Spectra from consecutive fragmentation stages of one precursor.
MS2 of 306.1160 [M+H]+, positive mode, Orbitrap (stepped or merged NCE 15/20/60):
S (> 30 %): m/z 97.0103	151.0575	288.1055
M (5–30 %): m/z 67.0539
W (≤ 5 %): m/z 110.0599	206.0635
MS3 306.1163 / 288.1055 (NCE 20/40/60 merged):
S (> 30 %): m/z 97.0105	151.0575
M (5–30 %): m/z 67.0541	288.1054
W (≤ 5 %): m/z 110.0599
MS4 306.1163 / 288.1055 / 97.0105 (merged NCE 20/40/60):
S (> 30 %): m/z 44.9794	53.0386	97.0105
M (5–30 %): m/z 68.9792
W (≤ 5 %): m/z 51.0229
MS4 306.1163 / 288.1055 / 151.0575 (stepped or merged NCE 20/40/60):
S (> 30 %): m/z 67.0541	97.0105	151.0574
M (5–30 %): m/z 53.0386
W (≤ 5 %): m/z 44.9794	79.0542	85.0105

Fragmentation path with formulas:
C16H20NO3S+, minus H2O gives C16H18NO2S+, minus C11H13NO2 gives C5H5S+
C16H20NO3S+, minus H2O gives C16H18NO2S+, minus C7H7NO2 gives C9H11S+
FORMULA: C16H19NO3S
SMILES: O=C(NCC(O)c1ccoc1)C1(c2cccs2)CCCC1
